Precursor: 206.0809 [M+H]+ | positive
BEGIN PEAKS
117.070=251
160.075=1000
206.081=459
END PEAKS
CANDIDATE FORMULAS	C9H13F2NS (-0.3 ppm), C11H11NO3 (-1.3 ppm), C6H12ClN5O (+2.9 ppm), C5H12N5O2P (+3.7 ppm)
FORMULA	C11H11NO3
PRECURSOR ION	C11H12NO3+
FRAGMENTS	160.075 C10H10NO+; 117.070 C9H9+
GROUPS	carboxylic acid, lactam, benzene ring
SMILES	O=C1CC(C(=O)O)(c2ccccc2)CN1
INSTRUMENT	Orbitrap ID-X
COLLISION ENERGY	20% (normalized)
